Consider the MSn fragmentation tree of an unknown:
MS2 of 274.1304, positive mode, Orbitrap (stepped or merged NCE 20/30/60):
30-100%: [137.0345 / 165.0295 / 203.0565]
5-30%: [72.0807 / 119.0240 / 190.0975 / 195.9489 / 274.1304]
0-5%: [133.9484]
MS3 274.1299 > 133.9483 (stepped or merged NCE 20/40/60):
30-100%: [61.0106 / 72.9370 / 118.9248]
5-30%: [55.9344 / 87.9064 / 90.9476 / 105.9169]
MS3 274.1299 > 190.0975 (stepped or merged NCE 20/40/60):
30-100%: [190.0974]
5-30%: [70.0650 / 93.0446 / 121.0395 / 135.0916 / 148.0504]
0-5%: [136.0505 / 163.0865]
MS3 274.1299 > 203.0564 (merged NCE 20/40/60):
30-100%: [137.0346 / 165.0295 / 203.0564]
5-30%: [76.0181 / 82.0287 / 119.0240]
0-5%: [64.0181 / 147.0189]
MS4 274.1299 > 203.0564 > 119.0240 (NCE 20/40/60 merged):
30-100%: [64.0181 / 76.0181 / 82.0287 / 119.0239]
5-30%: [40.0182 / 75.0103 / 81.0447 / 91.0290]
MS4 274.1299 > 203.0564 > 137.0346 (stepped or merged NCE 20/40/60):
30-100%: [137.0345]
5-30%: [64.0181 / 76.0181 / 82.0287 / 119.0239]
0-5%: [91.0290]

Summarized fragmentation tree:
C13H16N5O2+ -(C3H4N2O)-> C10H12N3O+
C13H16N5O2+ -(C4H9N)-> C9H7N4O2+ -(C3H4N2O)-> C6H3N2O+
Adduct: [M+H]+
Formula: C13H15N5O2
Smiles: Cc1noc(-c2ccc(NC(=O)N3CCCC3)cn2)n1
